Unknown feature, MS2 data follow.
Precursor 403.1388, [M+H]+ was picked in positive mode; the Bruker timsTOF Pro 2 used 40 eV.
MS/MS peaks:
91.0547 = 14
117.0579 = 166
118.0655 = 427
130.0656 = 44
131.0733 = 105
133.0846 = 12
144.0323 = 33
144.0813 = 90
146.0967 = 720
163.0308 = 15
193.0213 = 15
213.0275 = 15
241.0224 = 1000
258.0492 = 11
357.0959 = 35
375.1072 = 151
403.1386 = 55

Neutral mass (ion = [M+H]+): 403.1388 - 1.0073 = 402.1315 Da.
Of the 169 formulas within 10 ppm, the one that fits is C20H17F3N4O2 (+2.9 ppm, RDBE 13).
Breaking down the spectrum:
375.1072 C18H14F3N4O2+, loss of ethylene (C2H4)
241.0224 C10H4F3N2O2+, loss of C10H14N2
146.0967 C10H12N+, loss of C10H6F3N3O2
144.0813 C10H10N+, loss of C10H8F3N3O2
118.0655 C8H8N+, loss of C12H10F3N3O2
What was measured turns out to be O=C(NCC1(c2ccccn2)CCC1)c1cccc(-c2noc(C(F)(F)F)n2)c1, i.e. C20H17F3N4O2.
